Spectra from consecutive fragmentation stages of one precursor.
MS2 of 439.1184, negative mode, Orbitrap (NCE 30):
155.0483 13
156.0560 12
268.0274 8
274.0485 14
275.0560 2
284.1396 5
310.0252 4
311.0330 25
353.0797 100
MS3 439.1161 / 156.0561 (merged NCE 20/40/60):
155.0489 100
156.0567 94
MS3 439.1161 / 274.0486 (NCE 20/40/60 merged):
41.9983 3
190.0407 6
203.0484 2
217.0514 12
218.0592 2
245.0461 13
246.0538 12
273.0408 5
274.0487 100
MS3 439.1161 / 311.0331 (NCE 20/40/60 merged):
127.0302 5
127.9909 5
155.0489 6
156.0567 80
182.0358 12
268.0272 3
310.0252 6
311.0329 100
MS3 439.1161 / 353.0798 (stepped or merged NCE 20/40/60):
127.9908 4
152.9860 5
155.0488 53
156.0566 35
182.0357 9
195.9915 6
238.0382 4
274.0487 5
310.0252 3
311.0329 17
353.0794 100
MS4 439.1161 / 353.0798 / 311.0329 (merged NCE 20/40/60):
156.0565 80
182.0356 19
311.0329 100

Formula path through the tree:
C22H20ClN4O4-, minus C13H14ClNO4 gives C9H6N3-
C22H20ClN4O4-, minus C7H14ClO2 gives C15H6N4O2-
C22H20ClN4O4-, minus C7H12O2 gives C15H8ClN4O2-
C22H20ClN4O4-, minus C4H6O2 gives C18H14ClN4O2-, minus C3H6 gives C15H8ClN4O2-
adduct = [M-H]-
formula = C22H21ClN4O4
class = Organoheterocyclic compounds > Indoles and derivatives > N-alkylindoles
smiles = CC(C)Oc1ncc(-c2nc(-c3cccc4c3ccn4CCCC(=O)O)no2)cc1Cl
